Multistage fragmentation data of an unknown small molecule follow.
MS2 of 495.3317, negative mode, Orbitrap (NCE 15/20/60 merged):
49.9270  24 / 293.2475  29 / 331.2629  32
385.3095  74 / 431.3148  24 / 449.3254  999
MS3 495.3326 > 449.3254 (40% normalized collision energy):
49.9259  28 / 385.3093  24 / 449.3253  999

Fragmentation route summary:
C28H47O7- -(CH2O2)-> C27H45O5-
ADDUCT	[M+HCOO]-
FORMULA	C27H46O5
SMILES	OC1CCC2(C)C(C1)C(CC)C(O)C1C2CC(O)C2(C)C(C(C)CC(C)C(=O)O)CCC12
